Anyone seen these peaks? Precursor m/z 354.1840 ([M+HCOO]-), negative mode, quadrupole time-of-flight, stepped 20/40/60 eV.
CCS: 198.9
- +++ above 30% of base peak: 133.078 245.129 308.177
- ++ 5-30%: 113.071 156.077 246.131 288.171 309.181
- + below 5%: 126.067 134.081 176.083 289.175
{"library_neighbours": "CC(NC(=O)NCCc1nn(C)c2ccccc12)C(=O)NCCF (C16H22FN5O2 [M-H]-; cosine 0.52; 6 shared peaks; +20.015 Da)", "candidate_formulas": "C17H28NO2P (+0.1 ppm), C9H24FN9S (-0.5 ppm), C16H24FN3O2 (+1.8 ppm), C16H27N3OS (-5.5 ppm); 15 CHNOPSFCl formulas within 10 ppm", "formula": "C16H24FN3O2", "neutral_losses": "CH2O2 (formic acid from the adduct) to 308.177", "rdbe": "6", "smiles": "C(=O)(NCC(C)c1cccc(C)c1)NC(C)C(=O)NCCF"}
